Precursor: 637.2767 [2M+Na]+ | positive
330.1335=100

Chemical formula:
C17H17N5O
Interpreted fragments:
330.1335 C17H17N5NaO+
Instrument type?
Bruker timsTOF Pro 2
CE:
20/40/60 eV combined
CCS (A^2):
267.4
